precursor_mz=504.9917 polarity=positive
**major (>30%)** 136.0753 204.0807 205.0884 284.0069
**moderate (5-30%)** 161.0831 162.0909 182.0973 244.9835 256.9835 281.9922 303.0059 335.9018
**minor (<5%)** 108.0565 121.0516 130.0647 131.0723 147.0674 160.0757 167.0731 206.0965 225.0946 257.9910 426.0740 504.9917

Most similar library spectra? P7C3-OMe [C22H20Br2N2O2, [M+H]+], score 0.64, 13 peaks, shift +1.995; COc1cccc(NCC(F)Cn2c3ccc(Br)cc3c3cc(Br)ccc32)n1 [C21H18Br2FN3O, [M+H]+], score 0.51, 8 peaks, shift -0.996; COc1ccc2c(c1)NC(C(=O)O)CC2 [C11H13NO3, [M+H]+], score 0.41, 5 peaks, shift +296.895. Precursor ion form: [M+H]+. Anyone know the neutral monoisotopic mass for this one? 503.9848. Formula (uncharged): C22H19Br2FN2O. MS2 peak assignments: 335.9018 C13H8Br2N+, 303.0059 C15H11BrFN+, 284.0069 C15H11BrN+, 256.9835 C13H8BrN+, 244.9835 C12H8BrN+, 182.0973 C10H13FNO+, 162.0909 C10H12NO+, 136.0753 C8H10NO+. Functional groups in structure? methoxy, aniline nitrogen, benzene ring, indole, aryl bromide. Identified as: P7C3-A20. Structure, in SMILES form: COc1cccc(NCC(F)Cn2c3ccc(Br)cc3c3cc(Br)ccc32)c1. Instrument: Orbitrap ID-X. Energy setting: stepped or merged NCE 20/30/60.
